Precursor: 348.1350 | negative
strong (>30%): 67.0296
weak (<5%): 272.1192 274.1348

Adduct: [M-H]-
Candidate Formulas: C20H19N3O3 (-1.0 ppm), C16H23F3NO2P (+1.2 ppm), C9H24FN5O6S (-2.5 ppm); 29 CHNOPSFCl formulas within 5 ppm
Formula: C20H19N3O3
Smiles: O=C(O)C1CCOC1c1cncc(-c2cccc(Cn3cccn3)c2)c1
Instrument: Orbitrap ID-X
Collision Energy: 60% (normalized)
